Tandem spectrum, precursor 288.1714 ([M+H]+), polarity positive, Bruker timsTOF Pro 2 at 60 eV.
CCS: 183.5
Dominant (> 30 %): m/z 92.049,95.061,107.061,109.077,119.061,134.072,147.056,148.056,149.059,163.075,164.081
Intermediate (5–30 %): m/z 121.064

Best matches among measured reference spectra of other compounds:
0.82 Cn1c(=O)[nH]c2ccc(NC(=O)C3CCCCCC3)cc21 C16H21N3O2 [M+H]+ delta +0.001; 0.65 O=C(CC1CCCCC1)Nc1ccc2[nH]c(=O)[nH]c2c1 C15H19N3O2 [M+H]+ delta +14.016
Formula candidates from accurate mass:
C16H21N3O2 (+2.6 ppm), C15H26ClNO2 (-3.8 ppm), C10H23F2N3O4 (-5.4 ppm); 14 CHNOPSFCl formulas within 10 ppm
Q: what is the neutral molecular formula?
C16H21N3O2
Annotate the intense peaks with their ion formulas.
164.081 C8H10N3O+; 147.056 C8H7N2O+; 134.072 C7H8N3+; 119.061 C7H7N2+; 107.061 C6H7N2+
Elucidated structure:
[nH]1c(=O)n(C)c2cc(NC(=O)CCC3CCCC3)ccc12
Which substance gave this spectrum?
3-cyclopentyl-N-(3-methyl-2-oxo-2,3-dihydro-1H-1,3-benzodiazol-5-yl)propanamide
